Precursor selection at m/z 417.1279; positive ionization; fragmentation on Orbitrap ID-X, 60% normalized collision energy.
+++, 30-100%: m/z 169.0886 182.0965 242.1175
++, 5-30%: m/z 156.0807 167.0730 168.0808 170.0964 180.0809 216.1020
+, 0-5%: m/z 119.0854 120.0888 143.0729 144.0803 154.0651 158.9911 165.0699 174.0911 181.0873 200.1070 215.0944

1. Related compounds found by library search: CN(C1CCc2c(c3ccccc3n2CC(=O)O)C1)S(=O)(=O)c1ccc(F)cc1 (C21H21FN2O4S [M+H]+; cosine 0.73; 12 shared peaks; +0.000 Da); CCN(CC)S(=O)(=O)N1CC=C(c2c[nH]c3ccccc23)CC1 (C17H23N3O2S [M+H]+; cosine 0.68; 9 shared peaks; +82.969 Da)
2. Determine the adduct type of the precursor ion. [M+H]+
3. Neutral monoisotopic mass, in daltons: 416.1206
4. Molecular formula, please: C21H21FN2O4S
5. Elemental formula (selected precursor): C21H22FN2O4S+
6. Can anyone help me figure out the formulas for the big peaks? 242.1175 C15H16NO2+; 182.0965 C13H12N+; 168.0808 C12H10N+
7. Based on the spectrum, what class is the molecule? Carbazoles
8. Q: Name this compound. Ramatroban
9. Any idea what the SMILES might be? O=C(O)CCn1c2c(c3ccccc31)CC(NS(=O)(=O)c1ccc(F)cc1)CC2
